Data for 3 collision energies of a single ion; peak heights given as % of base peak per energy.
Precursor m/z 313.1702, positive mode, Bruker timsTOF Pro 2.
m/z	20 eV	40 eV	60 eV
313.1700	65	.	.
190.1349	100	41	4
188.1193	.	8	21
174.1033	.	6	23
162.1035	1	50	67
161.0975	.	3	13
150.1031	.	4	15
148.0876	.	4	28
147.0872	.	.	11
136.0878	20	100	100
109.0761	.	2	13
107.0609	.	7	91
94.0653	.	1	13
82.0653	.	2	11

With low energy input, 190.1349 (C11H16N3+) is the prominent product ion; with high energy input, 136.0878 (C7H10N3+) is.
{"adduct": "[M+H]+", "fragments": "190.1349 C11H16N3+; 188.1193 C11H14N3+; 174.1033 C10H12N3+; 162.1035 C9H12N3+; 150.1031 C8H12N3+; 148.0876 C8H10N3+; 136.0878 C7H10N3+; 109.0761 C6H9N2+", "formula": "C14H24N4O2S", "smiles": "CCS(=O)(=O)N(C)C1CCN(c2nc(C)cc(C)n2)CC1"}
